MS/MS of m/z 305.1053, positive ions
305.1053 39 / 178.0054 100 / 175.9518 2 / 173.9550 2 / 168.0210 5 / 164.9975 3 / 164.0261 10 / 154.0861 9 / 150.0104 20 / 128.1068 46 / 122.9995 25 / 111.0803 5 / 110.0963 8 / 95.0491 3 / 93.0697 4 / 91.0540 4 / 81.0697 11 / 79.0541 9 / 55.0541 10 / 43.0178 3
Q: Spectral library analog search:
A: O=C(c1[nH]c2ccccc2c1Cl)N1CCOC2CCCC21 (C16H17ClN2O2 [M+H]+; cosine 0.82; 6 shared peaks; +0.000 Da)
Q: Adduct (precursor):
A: [M+H]+
Q: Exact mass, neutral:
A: 304.0979
Q: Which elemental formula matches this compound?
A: C16H17ClN2O2
Q: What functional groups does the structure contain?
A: amide; benzene ring; indole; aryl chloride
Q: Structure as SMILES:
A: O=C(c1cc2ccc(Cl)cc2[nH]1)N1CC(C2CCOC2)C1
Q: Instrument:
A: Orbitrap ID-X
Q: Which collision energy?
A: merged NCE 20/30/60
